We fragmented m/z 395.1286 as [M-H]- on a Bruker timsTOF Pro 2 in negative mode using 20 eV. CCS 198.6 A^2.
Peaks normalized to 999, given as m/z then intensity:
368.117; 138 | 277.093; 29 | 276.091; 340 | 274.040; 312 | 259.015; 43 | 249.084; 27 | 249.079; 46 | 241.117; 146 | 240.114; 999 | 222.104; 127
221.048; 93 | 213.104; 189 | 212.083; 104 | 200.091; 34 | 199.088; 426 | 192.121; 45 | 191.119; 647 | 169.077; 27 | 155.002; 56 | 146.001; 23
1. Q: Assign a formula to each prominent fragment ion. 274.040 C13H9ClN3O2-; 259.015 C12H6ClN3O2-; 212.083 C12H10N3O-; 199.088 C12H11N2O-; 191.119 C11H15N2O-; 155.002 C6H4ClN2O-
2. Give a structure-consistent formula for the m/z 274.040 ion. C13H9ClN3O2-
3. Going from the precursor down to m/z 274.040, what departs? C8H11N
4. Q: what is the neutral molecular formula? C21H21ClN4O2
5. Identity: 2-[(5-chloro-6-oxo-1-phenyl-1,6-dihydropyridazin-4-yl)(methyl)amino]-N-(2,6-dimethylphenyl)acetamide
6. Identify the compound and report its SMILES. Cc1cccc(C)c1NC(=O)CN(C)c1cnn(-c2ccccc2)c(=O)c1Cl
